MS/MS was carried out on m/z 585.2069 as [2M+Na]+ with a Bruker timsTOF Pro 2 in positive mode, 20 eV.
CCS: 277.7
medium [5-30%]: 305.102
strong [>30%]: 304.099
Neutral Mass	281.1086
Formula	C14H19NO3S
Precursor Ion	C28H38N2NaO6S2+
